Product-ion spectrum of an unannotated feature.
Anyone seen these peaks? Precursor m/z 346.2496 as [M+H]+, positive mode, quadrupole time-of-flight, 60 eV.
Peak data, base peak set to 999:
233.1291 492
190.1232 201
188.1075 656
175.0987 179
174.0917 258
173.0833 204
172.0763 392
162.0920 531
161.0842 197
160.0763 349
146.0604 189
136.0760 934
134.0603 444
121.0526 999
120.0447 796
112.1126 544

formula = C20H31N3O2
smiles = CCC1CC(C)CN1C(=O)NCC1CCN(c2ccccc2OC)C1
